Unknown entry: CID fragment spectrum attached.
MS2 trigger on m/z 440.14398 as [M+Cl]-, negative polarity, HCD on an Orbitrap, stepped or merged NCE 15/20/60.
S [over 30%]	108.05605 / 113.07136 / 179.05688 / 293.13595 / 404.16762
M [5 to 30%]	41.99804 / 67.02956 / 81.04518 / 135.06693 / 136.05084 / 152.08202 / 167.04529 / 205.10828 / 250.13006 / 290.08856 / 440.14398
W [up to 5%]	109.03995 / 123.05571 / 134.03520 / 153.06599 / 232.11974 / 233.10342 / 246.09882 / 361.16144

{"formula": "C17H23N7O5", "class": "Organic acids and derivatives > Carboxylic acids and derivatives > Amino acids, peptides, and analogues", "name": "Taltirelin", "smiles": "CN1C(=O)CC(C(=O)NC(Cc2cnc[nH]2)C(=O)N2CCCC2C(N)=O)NC1=O"}
